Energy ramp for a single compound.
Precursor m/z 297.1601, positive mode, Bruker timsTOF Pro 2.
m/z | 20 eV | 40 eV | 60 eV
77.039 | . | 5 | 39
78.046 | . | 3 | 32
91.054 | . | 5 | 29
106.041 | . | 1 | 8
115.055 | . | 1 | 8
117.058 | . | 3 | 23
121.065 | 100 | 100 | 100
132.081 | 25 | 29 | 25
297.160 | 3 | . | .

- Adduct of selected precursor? [M+H]+
- MolecularFormula: C18H20N2O2
- Putative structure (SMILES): O=C(CN1CCc2ccccc21)NCc1ccc(OC)cc1
- State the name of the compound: 2-(2,3-dihydro-1H-indol-1-yl)-N-[(4-methoxyphenyl)methyl]acetamide
